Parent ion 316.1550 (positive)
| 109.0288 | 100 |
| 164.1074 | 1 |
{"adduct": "[M+H]+", "formula": "C18H21NO4", "smiles": "COc1ccc(OC2CCN(C(=O)c3ccoc3C)CC2)cc1", "name": "4-(4-methoxyphenoxy)-1-(2-methylfuran-3-carbonyl)piperidine", "instrument": "Bruker timsTOF Pro 2", "collision_energy": "40 eV", "ccs": "179.8"}
